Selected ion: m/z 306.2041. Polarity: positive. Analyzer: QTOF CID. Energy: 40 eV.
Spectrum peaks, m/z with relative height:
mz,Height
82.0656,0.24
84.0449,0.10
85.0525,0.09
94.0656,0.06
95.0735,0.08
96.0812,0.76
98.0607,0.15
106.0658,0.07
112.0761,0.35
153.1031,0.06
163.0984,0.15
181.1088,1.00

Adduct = [M+H]+
Candidate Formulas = C16H26F3NO (+0.6 ppm), C14H23N7O (+1.4 ppm), C11H24FN7O2 (-2.4 ppm), C9H23F4N7 (+5.6 ppm); 13 CHNOPSFCl formulas within 10 ppm
Formula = C14H23N7O
Rdbe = 7
Smiles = CC(C)Cn1ncnc1CN1CCC(O)(Cn2ccnn2)C1
